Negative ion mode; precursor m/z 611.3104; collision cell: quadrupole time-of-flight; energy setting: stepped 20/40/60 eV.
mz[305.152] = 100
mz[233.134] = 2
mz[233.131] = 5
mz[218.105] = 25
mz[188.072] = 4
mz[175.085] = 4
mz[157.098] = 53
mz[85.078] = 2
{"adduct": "[2M-H]-", "formula": "C16H22N2O4", "groups": "carboxylic acid, amide, methoxy, tertiary amine, benzene ring, piperazine", "smiles": "O=C(O)CCN1CCN(C(=O)Cc2ccc(OC)cc2)CC1", "name": "3-{4-[2-(4-methoxyphenyl)acetyl]piperazin-1-yl}propanoic acid"}
